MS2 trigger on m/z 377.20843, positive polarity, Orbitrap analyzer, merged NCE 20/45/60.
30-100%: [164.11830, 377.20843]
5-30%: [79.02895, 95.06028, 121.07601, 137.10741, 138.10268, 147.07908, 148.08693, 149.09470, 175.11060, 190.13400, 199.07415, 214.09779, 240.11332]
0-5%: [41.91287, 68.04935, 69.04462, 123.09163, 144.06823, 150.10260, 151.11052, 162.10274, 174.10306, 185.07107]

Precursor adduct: [M+H]+
Neutral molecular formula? C21H24N6O
Resolved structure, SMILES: C1CN(c2cc(=O)[nH]nc2-c2ccccc2)CCN1c1ccnc(C(C)C)n1
